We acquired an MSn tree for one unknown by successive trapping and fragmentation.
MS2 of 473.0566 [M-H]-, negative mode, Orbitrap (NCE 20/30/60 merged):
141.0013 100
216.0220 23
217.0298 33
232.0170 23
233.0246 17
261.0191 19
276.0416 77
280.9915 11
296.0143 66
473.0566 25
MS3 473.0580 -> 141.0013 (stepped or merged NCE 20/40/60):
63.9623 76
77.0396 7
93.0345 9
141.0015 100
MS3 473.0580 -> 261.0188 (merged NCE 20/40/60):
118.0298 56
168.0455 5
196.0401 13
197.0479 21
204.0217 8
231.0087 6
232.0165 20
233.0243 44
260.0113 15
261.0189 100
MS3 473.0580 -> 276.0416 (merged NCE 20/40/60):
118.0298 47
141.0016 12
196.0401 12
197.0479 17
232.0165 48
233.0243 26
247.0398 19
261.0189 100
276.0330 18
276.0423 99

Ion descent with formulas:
C22H18ClN2O6S- -(C16H13ClN2O4)-> C6H5O2S-
- Anyone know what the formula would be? C22H19ClN2O6S
- Structural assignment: c1c(NC(=O)CN(c2cc(Cl)ccc2OC)S(=O)(=O)c2ccccc2)ccc2c1OCO2
